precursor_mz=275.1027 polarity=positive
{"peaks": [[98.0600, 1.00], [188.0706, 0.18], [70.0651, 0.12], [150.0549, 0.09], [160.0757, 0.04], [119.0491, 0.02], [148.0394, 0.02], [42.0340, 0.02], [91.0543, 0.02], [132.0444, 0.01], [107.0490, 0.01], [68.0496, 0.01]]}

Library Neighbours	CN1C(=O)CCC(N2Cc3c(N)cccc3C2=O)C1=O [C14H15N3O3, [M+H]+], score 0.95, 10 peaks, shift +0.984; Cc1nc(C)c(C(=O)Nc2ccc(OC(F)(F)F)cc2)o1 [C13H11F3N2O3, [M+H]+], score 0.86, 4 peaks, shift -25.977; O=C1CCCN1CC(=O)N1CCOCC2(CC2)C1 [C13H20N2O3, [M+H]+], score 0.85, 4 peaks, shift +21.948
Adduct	[M+H]+
Candidate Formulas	C14H14N2O4 (+0.2 ppm), C14H20ClFS (-1.5 ppm), C15H10N6 (-4.6 ppm); 16 CHNOPSFCl formulas within 5 ppm
Formula	C14H14N2O4
Smiles	c1c(O)ccc2c1C(=O)N(C1CCC(=O)N(C)C1=O)C2
Name	3-(6-Hydroxy-1-oxoisoindolin-2-yl)-1-methylpiperidine-2,6-dione
Instrument	Orbitrap ID-X
Collision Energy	NCE 60%
